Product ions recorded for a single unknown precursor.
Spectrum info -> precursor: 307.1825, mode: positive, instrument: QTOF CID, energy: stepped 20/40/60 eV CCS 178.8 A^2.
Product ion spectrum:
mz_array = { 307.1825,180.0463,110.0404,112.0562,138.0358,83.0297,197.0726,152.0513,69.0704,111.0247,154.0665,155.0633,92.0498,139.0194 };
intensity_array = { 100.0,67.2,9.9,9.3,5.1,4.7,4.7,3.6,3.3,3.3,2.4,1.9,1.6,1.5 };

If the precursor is [M+H]+, then M = 307.1825 - 1.0073 = 306.1752 Da.
Formula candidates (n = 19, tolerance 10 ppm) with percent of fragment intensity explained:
C10H23FN8S +0.6 ppm, 90%
C17H23FN2O2 +2.8 ppm, 100%
C12H24ClFN6 +5.6 ppm, 82%
C20H22N2O +6.6 ppm, 78%
C10H20F2N8O +7.9 ppm, 91%
best_formula=C17H23FN2O2 ppm_error=+2.8 rdbe=7
Reading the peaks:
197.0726 C9H10FN2O2+, loss of C8H14
180.0463 C9H7FNO2+, loss of C8H17N
138.0358 C7H5FNO+, loss of C10H19NO
112.0562 C6H7FN+, loss of C11H17NO2
110.0404 C6H5FN+, loss of C11H19NO2
Substructure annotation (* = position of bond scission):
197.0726 *NC(=O)c1cc(NC(C)=O)ccc1F
180.0463 *C(=O)c1cc(NC(C)=O)ccc1F
112.0562 *Nc1ccc(F)c(*)c1
110.0404 *Nc1ccc(F)c(*)c1
Spectrum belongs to N-(3-cyclopentylpropyl)-5-acetamido-2-fluorobenzamide (C17H23FN2O2); structure given as CC(=O)Nc1ccc(F)c(C(=O)NCCCC2CCCC2)c1.
